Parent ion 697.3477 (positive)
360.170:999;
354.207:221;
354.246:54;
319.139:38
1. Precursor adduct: [2M+Na]+
2. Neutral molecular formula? C20H23N3O2
3. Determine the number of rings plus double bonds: 11
4. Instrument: Bruker timsTOF Pro 2
5. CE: 20 eV
6. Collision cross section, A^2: 266.1
